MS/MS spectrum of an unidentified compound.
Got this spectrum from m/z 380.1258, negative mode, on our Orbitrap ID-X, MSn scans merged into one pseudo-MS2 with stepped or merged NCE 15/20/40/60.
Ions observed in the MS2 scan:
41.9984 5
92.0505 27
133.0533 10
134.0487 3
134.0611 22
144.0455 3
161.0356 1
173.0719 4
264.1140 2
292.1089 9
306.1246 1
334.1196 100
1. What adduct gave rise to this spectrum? [M+HCOO]-
2. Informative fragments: 41.9984 = cyanate
3. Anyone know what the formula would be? C19H17N3O3
4. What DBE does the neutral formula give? 13
5. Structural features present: amide, benzene ring, pyridine, furan
6. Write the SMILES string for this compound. CC(=O)Nc1ccc(C(=O)NCc2cncc(-c3ccco3)c2)cc1
